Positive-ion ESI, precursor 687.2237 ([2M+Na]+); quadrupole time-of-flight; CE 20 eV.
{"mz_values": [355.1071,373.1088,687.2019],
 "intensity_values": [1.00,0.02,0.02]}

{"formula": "C15H19F3N2OS"}
